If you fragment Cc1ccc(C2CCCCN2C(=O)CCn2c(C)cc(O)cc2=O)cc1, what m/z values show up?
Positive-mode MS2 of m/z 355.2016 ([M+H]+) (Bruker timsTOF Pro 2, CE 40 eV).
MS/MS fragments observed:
'230.1546': 3, '180.0661': 22, '176.1440': 26, '159.1175': 25, '131.0863': 4, '126.0555': 100, '108.0451': 2, '105.0703': 17, '84.0806': 2, '84.0440': 2
Ion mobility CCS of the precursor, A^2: 186.6
